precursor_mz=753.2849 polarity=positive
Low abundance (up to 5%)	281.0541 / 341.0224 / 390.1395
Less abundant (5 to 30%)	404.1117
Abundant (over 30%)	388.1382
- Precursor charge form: [2M+Na]+
- What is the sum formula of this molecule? C19H19N5O3
- What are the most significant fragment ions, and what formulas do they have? 388.1382 C19H19N5NaO3+
- Instrument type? Bruker timsTOF Pro 2
- Collision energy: 20/40/60 eV combined
- Collision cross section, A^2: 250.6
